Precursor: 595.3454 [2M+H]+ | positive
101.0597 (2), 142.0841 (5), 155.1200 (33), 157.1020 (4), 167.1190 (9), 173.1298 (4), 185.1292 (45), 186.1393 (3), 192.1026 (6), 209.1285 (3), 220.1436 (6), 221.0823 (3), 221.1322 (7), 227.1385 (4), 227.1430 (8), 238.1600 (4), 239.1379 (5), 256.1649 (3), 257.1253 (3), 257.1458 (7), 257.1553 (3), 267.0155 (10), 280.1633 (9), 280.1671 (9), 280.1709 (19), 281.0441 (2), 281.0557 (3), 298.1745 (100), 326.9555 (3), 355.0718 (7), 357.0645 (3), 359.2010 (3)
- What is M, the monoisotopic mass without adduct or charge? 297.1689
- Neutral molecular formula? C14H23N3O4
- Give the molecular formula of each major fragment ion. 298.1745 C14H24N3O4+, 280.1671 C14H22N3O3+, 185.1292 C9H17N2O2+
- Structure, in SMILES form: C1N(C(=O)C2CN(C(C)=O)C2)CCCC1(O)CC(=O)NC
- Instrument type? Bruker timsTOF Pro 2
- Energy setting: 40 eV
- CCS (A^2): 230.1
